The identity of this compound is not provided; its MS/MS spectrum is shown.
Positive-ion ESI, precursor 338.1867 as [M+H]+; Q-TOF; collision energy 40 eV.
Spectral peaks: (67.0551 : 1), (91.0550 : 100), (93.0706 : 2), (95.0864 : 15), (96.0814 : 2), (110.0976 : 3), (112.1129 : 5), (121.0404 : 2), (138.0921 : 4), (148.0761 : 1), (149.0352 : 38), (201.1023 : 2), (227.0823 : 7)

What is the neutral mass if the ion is [M+H]+? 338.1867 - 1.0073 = 337.1794 Da.
My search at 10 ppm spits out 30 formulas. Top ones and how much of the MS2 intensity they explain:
C20H23N3O2 +1.2 ppm, 99%
C17H24FN3O3 -2.2 ppm, 95%
C15H24ClN7 +3.7 ppm, 97%
C13H20FN9O +5.8 ppm, 79%
C17H27N3O2S -8.8 ppm, 95%
Both C20H23N3O2 and C15H24ClN7 annotate the same product ions, yet the formula is C20H23N3O2 (+1.2 ppm, RDBE 11).
Fragment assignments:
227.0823 C13H11N2O2+, loss of C7H13N
149.0352 C7H5N2O2+, loss of C13H19N
112.1129 C7H14N+, loss of C13H10N2O2
95.0864 C7H11+, loss of C13H13N3O2
91.0550 C7H7+, loss of C13H17N3O2; benzyl/tropylium
Fragment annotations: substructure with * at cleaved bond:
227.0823 *C(=O)Nc1ccnc(OCc2ccccc2)c1
149.0352 *COc1cc(NC(*)=O)ccn1
112.1129 *N1CCCC2(CC2)C1
95.0864 *CCCC1(C*)CC1
Compound: O=C(Nc1ccnc(OCc2ccccc2)c1)N1CCCC2(CC2)C1; Formula: C20H23N3O2
